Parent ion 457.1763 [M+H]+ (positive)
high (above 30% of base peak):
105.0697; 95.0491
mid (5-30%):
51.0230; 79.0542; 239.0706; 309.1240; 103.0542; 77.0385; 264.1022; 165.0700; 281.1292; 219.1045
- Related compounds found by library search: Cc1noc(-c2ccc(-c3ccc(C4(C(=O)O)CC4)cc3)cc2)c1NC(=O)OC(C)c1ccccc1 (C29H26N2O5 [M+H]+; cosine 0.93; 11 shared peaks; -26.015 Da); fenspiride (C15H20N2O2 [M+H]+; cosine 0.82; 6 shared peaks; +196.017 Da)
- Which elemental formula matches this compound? C27H24N2O5
- Major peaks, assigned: 309.1240 C18H17N2O3+; 105.0697 C8H9+; 103.0542 C8H7+; 79.0542 C6H7+; 77.0385 C6H5+
- Substructure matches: carboxylic acid, carbamate, benzene ring
- Tentative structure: Cc1noc(-c2ccc(-c3ccc(CC(=O)O)cc3)cc2)c1NC(=O)OC(C)c1ccccc1
- Which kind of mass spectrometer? Orbitrap ID-X, MSn scans merged into one pseudo-MS2
- Energy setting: stepped or merged NCE 15/20/40/60
